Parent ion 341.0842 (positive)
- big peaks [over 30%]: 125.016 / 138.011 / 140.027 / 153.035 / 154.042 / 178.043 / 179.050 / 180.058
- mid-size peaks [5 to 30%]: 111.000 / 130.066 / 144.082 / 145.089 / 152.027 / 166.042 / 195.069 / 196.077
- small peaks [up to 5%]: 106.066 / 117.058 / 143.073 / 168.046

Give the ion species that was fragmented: [M+H]+
Which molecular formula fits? C14H17ClN4O2S
Q: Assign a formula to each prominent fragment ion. 195.069 C10H12ClN2+; 166.042 C9H9ClN+; 154.042 C8H9ClN+; 144.082 C10H10N+; 140.027 C7H7ClN+; 138.011 C7H5ClN+; 125.016 C7H6Cl+; 111.000 C6H4Cl+
Any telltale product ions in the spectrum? 125.016 = chlorobenzyl
double_bond_equivalents: 8
In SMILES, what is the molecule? Cn1nccc1S(=O)(=O)NC1CCN(c2ccc(Cl)cc2)C1
Instrument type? Bruker timsTOF Pro 2
Energy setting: 40 eV
CCS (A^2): 176.5
